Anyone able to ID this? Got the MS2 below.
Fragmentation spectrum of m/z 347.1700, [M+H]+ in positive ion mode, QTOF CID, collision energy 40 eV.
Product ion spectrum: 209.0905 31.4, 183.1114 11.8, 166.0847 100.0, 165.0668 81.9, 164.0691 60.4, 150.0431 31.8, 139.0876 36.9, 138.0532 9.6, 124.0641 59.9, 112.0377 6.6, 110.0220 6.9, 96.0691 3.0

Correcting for [M+H]+, the parent compound comes out at 347.1700 - 1.0073 = 346.1627 Da.
Accurate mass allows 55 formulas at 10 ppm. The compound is C15H21F3N4O2 (+3.1 ppm, 6 rings plus double bonds).
Taking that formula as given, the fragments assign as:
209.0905 C8H12F3N2O+, loss of C7H10N2O
166.0847 C7H11F3N+, loss of C8H11N3O2
165.0668 C8H9N2O2+, loss of C7H13F3N2
164.0691 C7H9F3N+, loss of C8H13N3O2
150.0431 C7H6N2O2+, loss of C8H16F3N2
Spectrum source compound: FC(F)(F)CN1CCC(CNC(=O)Nc2cc(C)cnc2OC)C1, C15H21F3N4O2.
No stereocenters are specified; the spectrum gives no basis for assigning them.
